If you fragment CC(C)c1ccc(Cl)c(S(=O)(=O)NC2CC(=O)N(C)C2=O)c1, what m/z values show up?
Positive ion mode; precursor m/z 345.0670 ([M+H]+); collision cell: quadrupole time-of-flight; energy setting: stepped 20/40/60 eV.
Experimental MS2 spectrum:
[
mass 217.009 int 100 assignment C9H10ClO2S+
mass 115.055 int 69 assignment C9H7+
mass 181.054 int 66
mass 117.071 int 61 assignment C9H9+
mass 125.016 int 56
mass 201.014 int 51 assignment C9H10ClOS+
mass 91.055 int 31 assignment C7H7+
mass 153.047 int 31
mass 345.068 int 26 assignment C14H18ClN2O4S+
mass 185.991 int 11 assignment C8H7ClOS+
mass 114.093 int 7
mass 138.024 int 7
mass 103.055 int 6 assignment C8H7+
mass 112.040 int 5 assignment C5H6NO2+
]
CCS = 187.1
